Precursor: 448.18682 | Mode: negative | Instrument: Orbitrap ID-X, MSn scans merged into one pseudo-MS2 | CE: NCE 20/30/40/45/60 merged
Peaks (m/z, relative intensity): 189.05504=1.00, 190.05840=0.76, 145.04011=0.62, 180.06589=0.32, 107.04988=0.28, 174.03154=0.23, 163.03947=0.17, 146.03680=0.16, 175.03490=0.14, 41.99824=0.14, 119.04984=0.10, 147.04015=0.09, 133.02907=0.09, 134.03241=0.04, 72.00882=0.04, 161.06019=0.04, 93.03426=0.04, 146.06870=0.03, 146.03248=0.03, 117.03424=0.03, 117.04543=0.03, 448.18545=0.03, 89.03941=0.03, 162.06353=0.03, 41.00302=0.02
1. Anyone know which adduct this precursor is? [M-H]-
2. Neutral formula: C25H27N3O5
3. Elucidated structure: O=C(NC(Cc1ccc(O)cc1)C(=O)O)C1CCC(Cn2cnc3ccccc3c2=O)CC1
